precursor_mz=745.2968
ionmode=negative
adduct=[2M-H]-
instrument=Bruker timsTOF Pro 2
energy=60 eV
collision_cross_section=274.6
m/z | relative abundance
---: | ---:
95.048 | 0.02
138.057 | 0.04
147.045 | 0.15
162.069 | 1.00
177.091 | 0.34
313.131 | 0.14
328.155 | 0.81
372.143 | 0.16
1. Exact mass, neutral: 373.1525
2. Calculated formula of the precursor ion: C40H45N2O12-
3. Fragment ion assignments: 372.143 C20H22NO6-; 328.155 C19H22NO4-; 177.091 C11H13O2-; 162.069 C10H10O2-; 147.045 C9H7O2-; 138.057 C7H8NO2-
4. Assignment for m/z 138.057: C7H8NO2-
5. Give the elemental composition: C20H23NO6
6. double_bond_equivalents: 10
7. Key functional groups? carboxylic acid; amide; methoxy; benzene ring; furan
8. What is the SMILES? COc1cc2c(cc1OC)C(CC(=O)O)N(C(=O)c1cc(C)oc1C)CC2
